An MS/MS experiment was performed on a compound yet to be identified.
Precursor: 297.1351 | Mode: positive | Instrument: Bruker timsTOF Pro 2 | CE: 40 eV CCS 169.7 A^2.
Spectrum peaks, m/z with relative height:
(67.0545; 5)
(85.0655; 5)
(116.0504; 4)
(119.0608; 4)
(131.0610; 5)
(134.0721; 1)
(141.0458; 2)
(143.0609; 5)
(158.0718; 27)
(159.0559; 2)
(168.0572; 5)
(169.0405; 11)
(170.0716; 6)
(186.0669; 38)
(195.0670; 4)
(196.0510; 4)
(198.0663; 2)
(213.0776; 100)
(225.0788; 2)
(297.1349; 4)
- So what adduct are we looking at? [M+H]+
- Molecular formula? C16H16N4O2
- Suggested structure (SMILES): O=c1c2cnn(-c3ccccc3)c2ncn1CC1CCCO1
